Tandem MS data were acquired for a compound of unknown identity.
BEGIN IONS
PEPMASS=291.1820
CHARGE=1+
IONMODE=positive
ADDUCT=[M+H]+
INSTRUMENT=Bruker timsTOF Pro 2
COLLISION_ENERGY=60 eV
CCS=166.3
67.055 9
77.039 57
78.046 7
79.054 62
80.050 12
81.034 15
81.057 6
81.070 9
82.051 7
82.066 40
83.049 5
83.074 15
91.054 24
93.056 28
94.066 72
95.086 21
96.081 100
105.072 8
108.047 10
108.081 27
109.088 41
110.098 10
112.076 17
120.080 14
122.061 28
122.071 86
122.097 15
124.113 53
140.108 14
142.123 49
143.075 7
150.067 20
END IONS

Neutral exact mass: 290.1743. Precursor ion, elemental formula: C15H23N4O2+. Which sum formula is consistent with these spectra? C15H22N4O2. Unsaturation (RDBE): 7. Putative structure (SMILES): O=C(C1CCCc2[nH]nnc21)N1CCCC1C1CCCO1.
